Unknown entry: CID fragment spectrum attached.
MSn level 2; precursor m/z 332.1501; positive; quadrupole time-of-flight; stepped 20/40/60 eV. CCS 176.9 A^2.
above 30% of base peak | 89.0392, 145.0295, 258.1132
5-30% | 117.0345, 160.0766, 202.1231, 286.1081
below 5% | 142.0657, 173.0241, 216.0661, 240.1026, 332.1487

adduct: [M+H]+
neutral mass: 331.1420
precursor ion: C18H22NO5+
fragments: 286.1081 C16H16NO4+, 258.1132 C15H16NO3+, 216.0661 C12H10NO3+, 202.1231 C13H16NO+, 173.0241 C10H5O3+, 160.0766 C10H10NO+, 145.0295 C9H5O2+, 117.0345 C8H5O+
neutral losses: C2H6O (ethanol) to 286.1081; C3H6O2 (C3H6O2 (methyl acetate or propionic acid)) to 258.1132
formula: C18H21NO5
rdbe: 9
groups: ester, amide, benzene ring
smiles: CCCN(C(=O)c1cc2ccccc2c(=O)o1)C(C)C(=O)OCC
